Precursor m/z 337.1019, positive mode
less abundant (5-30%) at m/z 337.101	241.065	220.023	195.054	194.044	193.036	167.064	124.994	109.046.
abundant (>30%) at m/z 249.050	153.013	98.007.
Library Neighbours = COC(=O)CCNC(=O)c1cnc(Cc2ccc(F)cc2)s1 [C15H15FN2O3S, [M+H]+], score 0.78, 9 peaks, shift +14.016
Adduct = [M+H]+
Candidate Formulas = C16H17FN2O3S (+0.7 ppm), C16H14F6O (-0.8 ppm), C19H13F5 (+2.6 ppm); 91 CHNOPSFCl formulas within 10 ppm
Formula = C16H17FN2O3S
Precursor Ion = C16H18FN2O3S+
Rdbe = 9
Smiles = CC(C)(CNC(=O)c1cnc(Cc2ccc(F)cc2)s1)C(=O)O
Name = 3-({2-[(4-fluorophenyl)methyl]-1,3-thiazol-5-yl}formamido)-2,2-dimethylpropanoic acid
Instrument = Bruker timsTOF Pro 2
Collision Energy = 40 eV
Ccs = 183.8
